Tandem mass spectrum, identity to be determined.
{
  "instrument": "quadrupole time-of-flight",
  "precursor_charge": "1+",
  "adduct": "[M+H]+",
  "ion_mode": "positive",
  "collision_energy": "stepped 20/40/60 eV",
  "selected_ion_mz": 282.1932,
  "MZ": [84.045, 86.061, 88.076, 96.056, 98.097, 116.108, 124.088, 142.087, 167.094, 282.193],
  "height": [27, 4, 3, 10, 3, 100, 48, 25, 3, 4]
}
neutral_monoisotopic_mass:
281.1852
Can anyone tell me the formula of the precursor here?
C13H24N5O2+
Can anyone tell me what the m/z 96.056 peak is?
C4H6N3+
Write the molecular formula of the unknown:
C13H23N5O2
Degrees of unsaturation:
5
Title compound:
N-[(2-ethyl-5-methyl-2H-1,2,3-triazol-4-yl)methyl]-3-methyl-1,4-oxazepane-4-carboxamide
In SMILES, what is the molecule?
C1CCN(C(=O)NCc2nn(CC)nc2C)C(C)CO1
